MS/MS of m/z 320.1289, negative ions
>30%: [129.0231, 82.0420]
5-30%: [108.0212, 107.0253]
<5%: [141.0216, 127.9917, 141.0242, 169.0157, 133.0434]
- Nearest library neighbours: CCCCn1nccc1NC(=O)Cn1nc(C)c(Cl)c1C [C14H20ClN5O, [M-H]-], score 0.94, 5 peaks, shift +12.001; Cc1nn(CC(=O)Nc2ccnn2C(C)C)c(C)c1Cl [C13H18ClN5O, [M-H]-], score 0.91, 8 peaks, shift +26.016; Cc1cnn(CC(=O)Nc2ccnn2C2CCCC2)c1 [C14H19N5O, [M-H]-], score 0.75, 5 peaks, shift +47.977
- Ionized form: [M-H]-
- Neutral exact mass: 321.1356
- Provide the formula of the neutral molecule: C15H20ClN5O
- For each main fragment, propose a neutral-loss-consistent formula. 129.0231 C5H6ClN2-; 108.0212 C4H2N3O-; 82.0420 C3H4N3-
- The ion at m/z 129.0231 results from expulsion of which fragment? C10H13N3O
- Substance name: 2-(4-chloro-3,5-dimethyl-1H-pyrazol-1-yl)-N-[1-(1-cyclopropylethyl)-1H-pyrazol-5-yl]acetamide
- Tentative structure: Cc1nn(CC(=O)Nc2ccnn2C(C)C2CC2)c(C)c1Cl
- MS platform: Bruker timsTOF Pro 2
- CE: 60 eV
- CCS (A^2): 174.5
